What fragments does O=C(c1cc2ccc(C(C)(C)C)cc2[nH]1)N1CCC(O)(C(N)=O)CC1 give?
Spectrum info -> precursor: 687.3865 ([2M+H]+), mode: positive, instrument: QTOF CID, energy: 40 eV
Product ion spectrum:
m/z 127.088/5 = C6H11N2O+, 145.098/7 = C6H13N2O2+, 171.077/15 = C7H11N2O3+, 200.108/33 = C13H14NO+, 344.197/100 = C19H26N3O3+
